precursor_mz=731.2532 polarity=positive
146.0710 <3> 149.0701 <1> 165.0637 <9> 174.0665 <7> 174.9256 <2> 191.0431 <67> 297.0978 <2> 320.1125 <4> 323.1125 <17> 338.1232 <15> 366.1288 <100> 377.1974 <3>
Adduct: [2M+H]+
Formula: C15H14F3N7O
Fragments: 165.0637 C6H8F3N2+
Smiles: Cc1nn(CC(F)(F)F)cc1C(=O)Nc1cccc(-n2nnnc2C)c1
Instrument: Bruker timsTOF Pro 2
Collision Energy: 40 eV
Ccs: 268.7
